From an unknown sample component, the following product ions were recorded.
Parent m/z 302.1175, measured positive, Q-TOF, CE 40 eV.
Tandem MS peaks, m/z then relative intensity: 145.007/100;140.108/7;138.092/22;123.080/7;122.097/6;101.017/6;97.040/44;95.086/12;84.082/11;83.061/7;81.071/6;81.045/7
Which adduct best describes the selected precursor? [M+H]+
Which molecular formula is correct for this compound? C12H19N3O4S
Compound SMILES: Cn1nccc1S(=O)(=O)N1CCCCC1CCC(=O)O
